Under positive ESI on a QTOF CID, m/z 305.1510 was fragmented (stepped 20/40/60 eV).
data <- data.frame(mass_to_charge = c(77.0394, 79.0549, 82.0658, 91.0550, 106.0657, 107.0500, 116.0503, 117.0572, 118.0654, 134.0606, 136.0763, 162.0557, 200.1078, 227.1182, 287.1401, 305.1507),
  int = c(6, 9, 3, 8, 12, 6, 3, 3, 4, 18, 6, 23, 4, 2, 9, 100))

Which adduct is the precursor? [M+H]+
Elemental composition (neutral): C16H20N2O4
Proposed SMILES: C(=O)(O)CC1CCN(C(=O)c2cc(C3CC3)[nH]c(=O)c2)CC1
